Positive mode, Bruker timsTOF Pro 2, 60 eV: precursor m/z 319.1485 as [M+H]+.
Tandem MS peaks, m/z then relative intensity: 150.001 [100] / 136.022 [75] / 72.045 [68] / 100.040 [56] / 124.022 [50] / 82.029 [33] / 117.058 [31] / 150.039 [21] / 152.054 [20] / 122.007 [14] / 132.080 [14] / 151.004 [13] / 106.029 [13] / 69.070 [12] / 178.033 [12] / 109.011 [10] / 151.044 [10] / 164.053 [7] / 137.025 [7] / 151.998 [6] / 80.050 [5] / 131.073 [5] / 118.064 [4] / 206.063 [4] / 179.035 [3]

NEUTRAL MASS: 318.1402
PRECURSOR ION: C17H23N2O2S+
FRAGMENTS: 150.039 C8H8NS+; 150.001 C7H4NOS+; 136.022 C7H6NS+; 124.022 C6H6NS+; 117.058 C8H7N+; 100.040 C4H6NO2+; 82.029 C4H4NO+; 72.045 C3H6NO+
FORMULA: C17H22N2O2S
RDBE: 8
GROUPS: amide; thioether; benzene ring
SMILES: O=C(CCC(=O)N1CCSc2ccccc21)NCC1CCC1
NAME: N-(cyclobutylmethyl)-4-(3,4-dihydro-2H-1,4-benzothiazin-4-yl)-4-oxobutanamide
